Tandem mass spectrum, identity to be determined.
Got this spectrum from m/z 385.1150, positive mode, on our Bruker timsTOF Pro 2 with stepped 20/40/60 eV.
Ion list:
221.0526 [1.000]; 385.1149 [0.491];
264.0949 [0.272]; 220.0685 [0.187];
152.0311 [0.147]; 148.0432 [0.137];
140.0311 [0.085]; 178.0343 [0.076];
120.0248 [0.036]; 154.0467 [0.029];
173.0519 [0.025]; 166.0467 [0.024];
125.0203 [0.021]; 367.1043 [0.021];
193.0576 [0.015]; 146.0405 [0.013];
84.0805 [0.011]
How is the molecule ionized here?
[M+H]+
What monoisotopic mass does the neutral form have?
384.1068
Elemental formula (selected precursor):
C16H19F2N4O3S+
Peak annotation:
264.0949 C13H12F2N3O+, 221.0526 C11H7F2N2O+, 220.0685 C11H8F2N3+
Q: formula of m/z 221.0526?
C11H7F2N2O+
Lost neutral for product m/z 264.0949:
C3H7NO2S
From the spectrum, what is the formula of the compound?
C16H18F2N4O3S
Number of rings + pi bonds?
9
Moieties:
amide; sulfonamide; benzene ring; pyrazole; aryl fluoride
Deduced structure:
Cc1cc(C(=O)NCCN2CCCS2(=O)=O)nn1-c1c(F)cccc1F
Title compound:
1-(2,6-difluorophenyl)-N-[2-(1,1-dioxo-1lambda6,2-thiazolidin-2-yl)ethyl]-5-methyl-1H-pyrazole-3-carboxamide
